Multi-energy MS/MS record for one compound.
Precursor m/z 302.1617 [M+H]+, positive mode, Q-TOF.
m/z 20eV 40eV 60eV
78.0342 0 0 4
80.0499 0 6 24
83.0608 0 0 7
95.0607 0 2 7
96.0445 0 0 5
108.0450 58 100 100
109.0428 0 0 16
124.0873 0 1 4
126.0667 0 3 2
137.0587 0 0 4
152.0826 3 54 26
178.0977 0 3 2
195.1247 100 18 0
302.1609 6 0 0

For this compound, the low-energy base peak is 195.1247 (C9H15N4O+) and the high-energy base peak is 108.0450 (C6H6NO+).
What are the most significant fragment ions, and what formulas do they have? 195.1247 C9H15N4O+; 152.0826 C7H10N3O+; 108.0450 C6H6NO+; 80.0499 C5H6N+. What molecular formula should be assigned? C15H19N5O2. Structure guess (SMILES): c1cc(OC)nc(N2CCN(C(=O)c3c[nH]cc3C)CC2)n1.
